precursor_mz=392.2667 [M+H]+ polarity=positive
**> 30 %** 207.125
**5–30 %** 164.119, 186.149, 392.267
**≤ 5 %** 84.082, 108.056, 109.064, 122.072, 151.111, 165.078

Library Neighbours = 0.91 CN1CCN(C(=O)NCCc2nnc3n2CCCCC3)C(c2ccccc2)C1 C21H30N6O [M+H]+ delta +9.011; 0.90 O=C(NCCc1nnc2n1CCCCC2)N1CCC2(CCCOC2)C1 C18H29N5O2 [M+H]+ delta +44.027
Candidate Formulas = C20H33N5O3 (+2.8 ppm), C17H37N5O3S (-5.8 ppm), C19H37NO7 (+6.2 ppm); 21 CHNOPSFCl formulas within 10 ppm
Formula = C20H33N5O3
Fragments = 207.125 C10H15N4O+; 186.149 C10H20NO2+; 164.119 C9H14N3+; 122.072 C6H8N3+; 84.082 C5H10N+
Diagnostic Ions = 84.082 = tetrahydropyridinium (piperidine type)
Name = 4-[(oxolan-2-yl)methoxy]-N-(2-{5H,6H,7H,8H,9H-[1,2,4]triazolo[4,3-a]azepin-3-yl}ethyl)piperidine-1-carboxamide
Smiles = O=C(NCCc1nnc2n1CCCCC2)N1CCC(OCC2CCCO2)CC1
Instrument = Bruker timsTOF Pro 2
Collision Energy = 20/40/60 eV combined
Ccs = 187.7
